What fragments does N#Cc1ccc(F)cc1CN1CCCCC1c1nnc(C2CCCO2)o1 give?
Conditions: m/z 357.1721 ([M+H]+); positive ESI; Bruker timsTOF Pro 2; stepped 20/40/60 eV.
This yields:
217.112 = 1000; 218.063 = 247; 177.066 = 95; 237.082 = 91; 202.078 = 82; 157.156 = 59
